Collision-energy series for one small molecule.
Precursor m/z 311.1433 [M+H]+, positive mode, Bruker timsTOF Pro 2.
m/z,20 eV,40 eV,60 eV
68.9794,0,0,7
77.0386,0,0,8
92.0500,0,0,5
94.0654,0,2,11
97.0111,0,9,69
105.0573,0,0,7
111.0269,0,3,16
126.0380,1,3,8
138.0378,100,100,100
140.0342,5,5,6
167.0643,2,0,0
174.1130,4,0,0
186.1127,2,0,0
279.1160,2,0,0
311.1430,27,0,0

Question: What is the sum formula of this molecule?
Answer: C15H22N2O3S
Question: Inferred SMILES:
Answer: O=C(OC)C1(CNCc2nc3c(s2)CCC3)CCOCC1
